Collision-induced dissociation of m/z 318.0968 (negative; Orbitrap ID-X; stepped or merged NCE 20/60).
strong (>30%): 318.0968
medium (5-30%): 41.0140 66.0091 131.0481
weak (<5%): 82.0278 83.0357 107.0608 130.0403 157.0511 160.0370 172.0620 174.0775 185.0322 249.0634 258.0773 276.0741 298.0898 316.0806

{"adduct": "[M-H]-", "formula": "C15H12F3N5", "smiles": "FC(F)(F)c1cccc(Nc2c3c(nc4ncnn24)CCC3)c1"}
